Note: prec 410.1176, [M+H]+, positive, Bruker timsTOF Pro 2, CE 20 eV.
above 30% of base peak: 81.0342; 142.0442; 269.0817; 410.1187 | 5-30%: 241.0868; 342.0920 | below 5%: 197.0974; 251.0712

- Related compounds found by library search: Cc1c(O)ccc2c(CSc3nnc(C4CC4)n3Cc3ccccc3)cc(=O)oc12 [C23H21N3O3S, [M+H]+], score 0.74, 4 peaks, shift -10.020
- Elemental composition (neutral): C21H19N3O4S
- Annotate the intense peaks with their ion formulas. 342.0920 C17H16N3O3S+; 142.0442 C5H8N3S+; 81.0342 C5H5O+
- Deduced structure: Cc1c(O)ccc2c(CSc3nnc(C4CC4)n3Cc3ccco3)cc(=O)oc12
